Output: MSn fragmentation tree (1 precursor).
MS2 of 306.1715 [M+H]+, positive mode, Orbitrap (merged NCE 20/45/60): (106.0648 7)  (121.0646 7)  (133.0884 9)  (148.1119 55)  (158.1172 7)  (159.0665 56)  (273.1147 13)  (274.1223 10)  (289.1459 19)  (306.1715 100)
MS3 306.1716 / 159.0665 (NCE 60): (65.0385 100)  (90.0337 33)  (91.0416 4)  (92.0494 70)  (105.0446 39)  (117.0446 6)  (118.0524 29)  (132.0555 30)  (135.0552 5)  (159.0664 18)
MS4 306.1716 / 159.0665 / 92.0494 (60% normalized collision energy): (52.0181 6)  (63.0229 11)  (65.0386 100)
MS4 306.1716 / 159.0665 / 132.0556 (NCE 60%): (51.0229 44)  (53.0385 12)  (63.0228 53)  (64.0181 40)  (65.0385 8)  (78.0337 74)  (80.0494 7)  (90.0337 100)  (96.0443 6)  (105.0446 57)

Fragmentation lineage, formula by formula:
C18H20N5+, minus C10H13N gives C8H7N4+, minus CHN gives C7H6N3+
Which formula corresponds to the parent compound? C18H19N5. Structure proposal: CC(C)c1ccc(C2N=C(N)Nc3nc4ccccc4n32)cc1.
